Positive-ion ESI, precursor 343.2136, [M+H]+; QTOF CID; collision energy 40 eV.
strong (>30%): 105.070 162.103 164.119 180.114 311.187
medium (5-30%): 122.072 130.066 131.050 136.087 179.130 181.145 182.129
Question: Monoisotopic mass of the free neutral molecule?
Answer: 342.2056
Question: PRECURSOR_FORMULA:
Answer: C19H27N4O2+
Question: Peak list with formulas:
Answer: 311.187 C18H23N4O+, 179.130 C9H15N4+, 164.119 C9H14N3+, 162.103 C9H12N3+, 105.070 C8H9+
Question: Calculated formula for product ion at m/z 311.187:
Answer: C18H23N4O+
Question: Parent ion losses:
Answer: CH4O (methanol) to 311.187
Question: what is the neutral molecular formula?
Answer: C19H26N4O2
Question: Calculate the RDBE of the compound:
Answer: 9
Question: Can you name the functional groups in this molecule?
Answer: amide; methoxy; benzene ring
Question: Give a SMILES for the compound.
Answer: COCc1cccc(CC(=O)NC2CCc3nc(C(C)C)nn3C2)c1
Question: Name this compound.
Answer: 2-[3-(methoxymethyl)phenyl]-N-[2-(propan-2-yl)-5H,6H,7H,8H-[1,2,4]triazolo[1,5-a]pyridin-6-yl]acetamide
